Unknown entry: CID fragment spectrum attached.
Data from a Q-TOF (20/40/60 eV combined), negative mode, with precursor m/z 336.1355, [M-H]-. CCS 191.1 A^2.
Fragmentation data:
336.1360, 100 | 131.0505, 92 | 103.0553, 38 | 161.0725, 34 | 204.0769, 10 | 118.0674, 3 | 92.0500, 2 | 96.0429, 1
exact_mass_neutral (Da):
337.1426
Any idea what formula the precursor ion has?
C19H18N3O3-
Which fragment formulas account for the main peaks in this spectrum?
204.0769 C10H10N3O2-; 161.0725 C9H9N2O-; 131.0505 C9H7O-; 118.0674 C8H8N-; 103.0553 C8H7-
What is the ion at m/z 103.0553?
C8H7-
What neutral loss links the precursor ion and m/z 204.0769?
C9H8O
What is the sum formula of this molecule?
C19H19N3O3
What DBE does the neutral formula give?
12
Which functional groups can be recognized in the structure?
amide; urea; benzene ring; furan
What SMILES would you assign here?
Cc1c(C(=O)NC(C)c2ccc(NC(N)=O)cc2)oc2ccccc12
